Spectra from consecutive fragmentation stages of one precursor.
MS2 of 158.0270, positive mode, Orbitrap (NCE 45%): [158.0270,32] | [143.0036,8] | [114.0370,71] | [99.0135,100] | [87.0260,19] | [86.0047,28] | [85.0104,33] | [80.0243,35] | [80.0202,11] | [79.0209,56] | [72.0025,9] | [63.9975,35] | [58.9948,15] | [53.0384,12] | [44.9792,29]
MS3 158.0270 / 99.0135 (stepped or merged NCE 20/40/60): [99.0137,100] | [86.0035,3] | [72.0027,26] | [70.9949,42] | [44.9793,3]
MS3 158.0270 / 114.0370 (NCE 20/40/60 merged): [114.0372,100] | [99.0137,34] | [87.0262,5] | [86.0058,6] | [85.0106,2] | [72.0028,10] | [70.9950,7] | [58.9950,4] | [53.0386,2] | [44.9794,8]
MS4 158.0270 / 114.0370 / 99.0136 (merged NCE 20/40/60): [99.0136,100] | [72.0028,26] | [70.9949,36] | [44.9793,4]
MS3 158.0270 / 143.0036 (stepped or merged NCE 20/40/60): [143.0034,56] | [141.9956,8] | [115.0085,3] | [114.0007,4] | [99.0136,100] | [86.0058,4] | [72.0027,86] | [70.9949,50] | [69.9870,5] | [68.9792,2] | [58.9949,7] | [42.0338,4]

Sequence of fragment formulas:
C6H8NO2S+, minus C2H3O2 gives C4H5NS+
C6H8NO2S+, minus CO2 gives C5H8NS+, minus CH3 gives C4H5NS+
C6H8NO2S+, minus CH3 gives C5H5NO2S+
{"adduct": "[M+H]+", "formula": "C6H7NO2S", "smiles": "CCc1ncsc1C(=O)O"}
